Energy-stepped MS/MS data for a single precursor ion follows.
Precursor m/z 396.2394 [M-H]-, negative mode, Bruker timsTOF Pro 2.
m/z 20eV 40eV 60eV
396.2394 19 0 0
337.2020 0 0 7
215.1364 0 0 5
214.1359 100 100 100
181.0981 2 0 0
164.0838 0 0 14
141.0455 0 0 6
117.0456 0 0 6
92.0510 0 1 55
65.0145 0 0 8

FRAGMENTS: 214.1359 C13H16N3-; 164.0838 C8H10N3O-; 92.0510 C6H6N-
FORMULA: C22H31N5O2
SMILES: CNC(=O)C1CCCCN1CC(=O)Nc1cc(C(C)(C)C)nn1-c1ccccc1
